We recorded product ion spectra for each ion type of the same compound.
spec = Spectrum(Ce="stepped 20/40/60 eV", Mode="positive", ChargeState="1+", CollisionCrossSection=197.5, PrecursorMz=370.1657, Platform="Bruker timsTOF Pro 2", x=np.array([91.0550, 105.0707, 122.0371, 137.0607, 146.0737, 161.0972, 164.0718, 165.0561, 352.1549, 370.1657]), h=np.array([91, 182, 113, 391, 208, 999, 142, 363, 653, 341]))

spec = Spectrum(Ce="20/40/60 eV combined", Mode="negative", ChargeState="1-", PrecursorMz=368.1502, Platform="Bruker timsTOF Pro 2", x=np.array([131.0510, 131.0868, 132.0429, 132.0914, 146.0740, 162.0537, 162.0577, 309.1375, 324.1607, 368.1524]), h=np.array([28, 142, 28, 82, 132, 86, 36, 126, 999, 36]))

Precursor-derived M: 369.1584 from 370.1657 as [M+H]+, 369.1575 from 368.1502 as [M-H]-.
FORMULA: C21H23NO5
FRAGMENTS: from the [M-H]- precursor, 324.1607 C20H22NO3-; 309.1375 C19H19NO3-; 162.0577 C9H8NO2-; 146.0740 C10H10O-; 131.0868 C10H11-
SMILES: COc1cc(C2(C(=O)NCc3ccc(C(=O)O)c(OC)c3)CC2)ccc1C
